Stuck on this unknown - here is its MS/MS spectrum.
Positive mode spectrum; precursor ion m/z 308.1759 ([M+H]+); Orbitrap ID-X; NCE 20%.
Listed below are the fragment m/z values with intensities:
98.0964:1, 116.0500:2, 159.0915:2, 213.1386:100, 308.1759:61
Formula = C19H21N3O
Smiles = N#Cc1ccc(CN2CCCC(COc3ccncc3)C2)cc1
